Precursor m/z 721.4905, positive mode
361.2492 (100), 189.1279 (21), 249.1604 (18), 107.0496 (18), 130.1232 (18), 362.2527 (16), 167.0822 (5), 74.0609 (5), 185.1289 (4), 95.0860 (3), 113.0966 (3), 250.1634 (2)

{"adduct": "[2M+H]+", "formula": "C21H32N2O3", "fragments": "361.2492 C21H33N2O3+; 249.1604 C14H21N2O2+; 189.1279 C13H17O+; 130.1232 C7H16NO+; 107.0496 C7H7O+", "smiles": "CC1(C)CC(NC(=O)NCc2ccc(OC3CCCCC3)cc2)CCO1", "instrument": "Bruker timsTOF Pro 2", "collision_energy": "20/40/60 eV combined", "ccs": "289.4"}
